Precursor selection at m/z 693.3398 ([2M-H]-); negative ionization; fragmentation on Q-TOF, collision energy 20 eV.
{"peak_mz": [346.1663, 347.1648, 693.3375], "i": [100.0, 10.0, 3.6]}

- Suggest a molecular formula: C19H25NO5
